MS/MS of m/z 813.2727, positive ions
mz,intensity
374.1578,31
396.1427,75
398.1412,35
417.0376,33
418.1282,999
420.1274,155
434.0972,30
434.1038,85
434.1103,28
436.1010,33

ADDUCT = [2M+Na]+
FORMULA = C22H22ClN3O2
INSTRUMENT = Bruker timsTOF Pro 2
COLLISION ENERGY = 40 eV
